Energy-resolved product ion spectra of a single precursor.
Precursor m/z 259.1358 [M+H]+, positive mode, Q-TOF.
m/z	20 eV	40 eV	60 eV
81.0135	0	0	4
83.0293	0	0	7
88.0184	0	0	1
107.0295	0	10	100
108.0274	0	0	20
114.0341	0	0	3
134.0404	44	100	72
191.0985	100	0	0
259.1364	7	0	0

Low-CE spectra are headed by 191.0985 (C11H12FN2+); high-CE spectra are headed by 107.0295 (C7H4F+).
Q: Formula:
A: C14H15FN4
Q: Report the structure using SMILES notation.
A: CC(Cn1cccn1)NCc1ccc(C#N)cc1F
